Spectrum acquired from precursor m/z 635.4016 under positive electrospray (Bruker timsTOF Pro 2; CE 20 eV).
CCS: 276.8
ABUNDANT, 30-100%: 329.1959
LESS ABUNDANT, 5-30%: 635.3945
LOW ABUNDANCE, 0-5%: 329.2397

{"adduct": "[2M+Na]+", "formula": "C16H26N4O2", "fragments": "329.1959 C16H26N4NaO2+"}
